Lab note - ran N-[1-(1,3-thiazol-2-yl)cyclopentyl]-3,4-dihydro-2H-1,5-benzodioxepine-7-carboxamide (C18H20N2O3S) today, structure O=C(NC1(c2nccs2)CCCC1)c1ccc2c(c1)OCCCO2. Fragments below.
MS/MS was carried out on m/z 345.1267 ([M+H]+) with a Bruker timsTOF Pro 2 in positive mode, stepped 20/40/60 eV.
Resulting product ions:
(345.127,17) [C18H21N2O3S+]; (194.082,9) [C10H12NO3+]; (177.055,87) [C10H9O3+]; (152.054,100) [C8H10NS+]; (151.076,3) [C9H11O2+]; (149.061,2) [C9H9O2+]; (149.024,12) [C8H5O3+]; (137.025,6); (124.022,2) [C6H6NS+]; (121.029,6) [C7H5O2+]; (107.014,3) [C6H3O2+]; (93.071,2) [C7H9+]; (86.007,7) [C3H4NS+]
Ion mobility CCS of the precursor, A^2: 183.4
